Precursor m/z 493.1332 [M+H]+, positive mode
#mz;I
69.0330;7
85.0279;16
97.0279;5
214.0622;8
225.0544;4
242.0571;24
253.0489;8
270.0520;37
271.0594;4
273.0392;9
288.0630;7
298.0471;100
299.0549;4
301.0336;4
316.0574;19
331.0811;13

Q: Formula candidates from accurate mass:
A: C23H23F2N2O6P (-0.5 ppm), C23H24O12 (-1.7 ppm), C17H22F2N6O7S (+4.2 ppm), C22H28ClF2O6P (-4.2 ppm); 238 CHNOPSFCl formulas within 5 ppm
Q: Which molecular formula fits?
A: C23H24O12
Q: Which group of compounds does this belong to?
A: Benzenoids > Anthracenes
Q: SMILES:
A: COc1c(OC2OC(CO)C(O)C(O)C2O)cc2c(c1O)C(=O)c1c(cc(C)c(O)c1OC)C2=O
Q: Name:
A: 3-(beta-D-Glucopyranosyloxy)-1,7-dihydroxy-2,8-dimethoxy-6-methyl-9,10-anthracenedione
Q: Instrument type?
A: Orbitrap ID-X
Q: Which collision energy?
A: 60% (normalized)
